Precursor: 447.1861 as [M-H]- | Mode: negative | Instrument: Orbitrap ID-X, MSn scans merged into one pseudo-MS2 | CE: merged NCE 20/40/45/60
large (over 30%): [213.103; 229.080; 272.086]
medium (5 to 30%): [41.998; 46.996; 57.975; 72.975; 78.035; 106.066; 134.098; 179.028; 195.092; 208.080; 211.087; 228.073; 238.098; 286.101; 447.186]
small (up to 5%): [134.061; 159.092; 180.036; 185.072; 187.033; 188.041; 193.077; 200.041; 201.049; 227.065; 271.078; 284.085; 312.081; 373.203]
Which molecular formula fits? C25H28N4O2S. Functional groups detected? amide, thioether, benzene ring, pyridine, pyrimidine. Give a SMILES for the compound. Cc1cc(C)c(NC(=O)CSc2nc(=O)n(Cc3ccncc3)c3c2CCCC3)c(C)c1.
